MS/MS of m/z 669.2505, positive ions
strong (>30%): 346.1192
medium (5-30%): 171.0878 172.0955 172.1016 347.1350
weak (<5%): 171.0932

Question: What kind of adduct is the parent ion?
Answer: [2M+Na]+
Question: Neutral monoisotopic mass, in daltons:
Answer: 323.1304
Question: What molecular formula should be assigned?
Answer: C15H21N3O3S
Question: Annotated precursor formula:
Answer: C30H42N6NaO6S2+
Question: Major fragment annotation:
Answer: 346.1192 C15H21N3NaO3S+
Question: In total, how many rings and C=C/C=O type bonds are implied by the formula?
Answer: 7
Question: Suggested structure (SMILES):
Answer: CC1(NC(=O)Nc2ccc(C3CCC3)cn2)CCS(=O)(=O)C1
Question: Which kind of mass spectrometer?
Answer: Bruker timsTOF Pro 2
Question: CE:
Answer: 20/40/60 eV combined
Question: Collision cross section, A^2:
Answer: 275.6
